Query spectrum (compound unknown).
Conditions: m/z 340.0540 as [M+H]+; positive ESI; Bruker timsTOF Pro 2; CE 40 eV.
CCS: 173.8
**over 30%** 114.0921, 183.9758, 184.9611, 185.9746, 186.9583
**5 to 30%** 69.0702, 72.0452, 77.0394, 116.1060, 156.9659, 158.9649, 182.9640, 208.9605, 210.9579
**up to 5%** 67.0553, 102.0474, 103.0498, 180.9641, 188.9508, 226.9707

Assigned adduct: [M+H]+. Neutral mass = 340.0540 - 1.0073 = 339.0467 Da.
Elemental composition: C15H18BrNO3, -0.8 ppm, RDBE 7.
Product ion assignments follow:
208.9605 C9H6BrO+, loss of C6H13NO2
183.9758 C7H7BrN+, loss of C8H12O3
156.9659 C6H6Br+, loss of C9H13NO3
114.0921 C6H12NO+, loss of C9H7BrO2
69.0702 C5H9+, loss of C10H10BrNO3
Output: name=3-(4-bromophenyl)-3-[(3-methylcyclobutyl)formamido]propanoic acid; formula=C15H18BrNO3; smiles=CC1CC(C(=O)NC(CC(=O)O)c2ccc(Br)cc2)C1
